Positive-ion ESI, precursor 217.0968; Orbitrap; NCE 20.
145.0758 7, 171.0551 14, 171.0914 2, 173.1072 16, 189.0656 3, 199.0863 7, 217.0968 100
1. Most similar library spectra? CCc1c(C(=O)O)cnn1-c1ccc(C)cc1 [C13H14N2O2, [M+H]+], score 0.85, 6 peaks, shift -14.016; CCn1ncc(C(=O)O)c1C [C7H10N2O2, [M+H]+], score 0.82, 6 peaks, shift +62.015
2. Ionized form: [M+H]+
3. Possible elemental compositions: C9H16ClF3 (+1.2 ppm), C12H12N2O2 (-1.6 ppm), C7H12F4N2O (+4.4 ppm); 4 CHNOPSFCl formulas within 5 ppm
4. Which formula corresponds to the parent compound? C12H12N2O2
5. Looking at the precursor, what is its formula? C12H13N2O2+
6. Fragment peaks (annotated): 199.0863 C12H11N2O+; 189.0656 C10H9N2O2+; 173.1072 C11H13N2+; 171.0551 C10H7N2O+; 145.0758 C9H9N2+
7. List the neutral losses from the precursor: H2O (water) to 199.0863, C2H4 (ethylene) to 189.0656, CO2 (carbon dioxide) to 173.1072
8. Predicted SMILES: c1(-c2c(C(=O)O)cnn2CC)ccccc1
